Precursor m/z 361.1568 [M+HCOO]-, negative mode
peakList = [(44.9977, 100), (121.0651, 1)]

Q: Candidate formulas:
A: C18H21FN2O2 (-0.3 ppm), C8H19F3N8O2 (+0.9 ppm), C21H20N2O (+3.3 ppm); 17 CHNOPSFCl formulas within 5 ppm
Q: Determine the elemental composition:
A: C18H21FN2O2
Q: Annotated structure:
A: Cc1cc(C)cc(OCCNC(=O)NCc2ccc(F)cc2)c1
Q: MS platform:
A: Orbitrap ID-X
Q: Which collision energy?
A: NCE 20
